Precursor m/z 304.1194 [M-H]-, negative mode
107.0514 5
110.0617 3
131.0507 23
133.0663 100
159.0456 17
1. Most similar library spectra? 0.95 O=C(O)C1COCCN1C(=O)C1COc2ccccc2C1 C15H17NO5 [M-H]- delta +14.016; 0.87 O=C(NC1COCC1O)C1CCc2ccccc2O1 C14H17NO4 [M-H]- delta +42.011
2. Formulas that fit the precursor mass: C8H21ClFN5O4 (+0.2 ppm), C16H19NO5 (+1.2 ppm), C11H20ClF4N3 (-5.0 ppm), C7H18F3N7OS (+6.9 ppm), C20H19NS (+9.4 ppm); 31 CHNOPSFCl formulas within 10 ppm
3. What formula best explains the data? C16H19NO5
4. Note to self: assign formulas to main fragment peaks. 159.0456 C10H7O2-; 133.0663 C9H9O-; 131.0507 C9H7O-; 110.0617 C6H8NO-; 107.0514 C7H7O-
5. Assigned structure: O=C(O)CC1CN(C(=O)C2COc3ccccc3C2)CCO1
6. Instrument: Bruker timsTOF Pro 2
7. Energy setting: 40 eV
8. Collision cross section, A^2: 173.5
